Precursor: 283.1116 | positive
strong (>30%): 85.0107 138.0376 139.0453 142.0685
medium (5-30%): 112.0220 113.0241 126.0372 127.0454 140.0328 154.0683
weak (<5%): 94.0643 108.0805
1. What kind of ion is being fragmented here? [M+H]+
2. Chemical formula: C13H18N2O3S
3. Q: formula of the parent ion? C13H19N2O3S+
4. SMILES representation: CC(C)c1nc(CCNC(=O)C2CC2C(=O)O)cs1
5. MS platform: Bruker timsTOF Pro 2
6. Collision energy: 60 eV
7. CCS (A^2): 167.7
